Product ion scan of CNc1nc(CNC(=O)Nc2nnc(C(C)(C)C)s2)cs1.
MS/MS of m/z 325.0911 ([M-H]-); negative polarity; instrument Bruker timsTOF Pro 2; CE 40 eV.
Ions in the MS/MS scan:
intense (>30%): [156.060]
moderate (5-30%): [72.988, 95.026, 116.051, 183.007, 183.010, 183.014, 184.018, 197.028]
faint (<5%): [168.023]
Ion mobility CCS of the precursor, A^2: 187.6
